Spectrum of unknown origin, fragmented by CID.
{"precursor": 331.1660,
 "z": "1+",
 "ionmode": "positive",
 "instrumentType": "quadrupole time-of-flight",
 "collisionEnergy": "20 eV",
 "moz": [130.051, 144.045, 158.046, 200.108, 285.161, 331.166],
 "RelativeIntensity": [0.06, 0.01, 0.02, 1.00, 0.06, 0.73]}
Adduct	[M+H]+
Precursor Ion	C18H23N2O4+
Fragments	285.161 C17H21N2O2+, 200.108 C13H14NO+, 130.051 C5H8NO3+
Formula	C18H22N2O4
Name	4-[1-(2-methylpropyl)-1H-indole-3-carbonyl]morpholine-2-carboxylic acid
Smiles	CC(C)Cn1cc(C(=O)N2CCOC(C(=O)O)C2)c2ccccc21
